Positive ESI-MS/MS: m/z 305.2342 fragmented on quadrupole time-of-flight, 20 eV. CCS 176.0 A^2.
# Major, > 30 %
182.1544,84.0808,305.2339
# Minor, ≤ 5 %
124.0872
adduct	[M+H]+
neutral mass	304.2263
formula	C17H28N4O
fragments	182.1544 C11H20NO+; 124.0872 C6H10N3+; 84.0808 C5H10N+
rdbe	6
smiles	Cc1nnc(CN2CCCC2C2CCCCC2O)n1C1CC1
